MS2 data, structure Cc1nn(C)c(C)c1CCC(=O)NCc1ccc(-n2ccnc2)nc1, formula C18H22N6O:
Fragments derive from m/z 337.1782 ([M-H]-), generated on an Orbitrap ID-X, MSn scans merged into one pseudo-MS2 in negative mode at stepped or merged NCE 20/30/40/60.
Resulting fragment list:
>30%: 67.030 172.087 337.177
5-30%: 93.046 144.056 163.086
